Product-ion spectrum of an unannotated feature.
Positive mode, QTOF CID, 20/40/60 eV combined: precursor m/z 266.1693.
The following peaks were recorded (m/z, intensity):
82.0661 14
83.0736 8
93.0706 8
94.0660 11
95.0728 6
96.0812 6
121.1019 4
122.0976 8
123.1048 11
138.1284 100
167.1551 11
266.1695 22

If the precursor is [M+H]+, then M = 266.1693 - 1.0073 = 265.1620 Da.
10 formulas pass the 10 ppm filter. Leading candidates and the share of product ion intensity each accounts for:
C11H24FN3OS -1.5 ppm, 80%
C14H23N3S +2.8 ppm, 97%
C11H21F2N3O2 +6.9 ppm, 80%
C16H21F2N -8.2 ppm, 91%
C16H24ClN +8.7 ppm, 91%
Only C14H23N3S explains m/z 167.1551, assigning it to C10H19N2+; C16H21F2N does not.
Highest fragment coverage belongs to C14H23N3S, which deviates by +2.8 ppm and has RDBE 5.
Diagnostic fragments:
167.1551 C10H19N2+, loss of C4H5NS
138.1284 C9H16N+, loss of C5H8N2S
123.1048 C8H13N+, loss of C6H11N2S
94.0660 C6H8N+, loss of C8H16N2S
93.0706 C7H9+, loss of C7H15N3S
83.0736 C5H9N+, loss of C9H15N2S
82.0661 C5H8N+, loss of C9H16N2S
In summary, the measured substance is C1CNC2C(C1)C(NCc1nc(C)cs1)C2(C)C, of composition C14H23N3S.
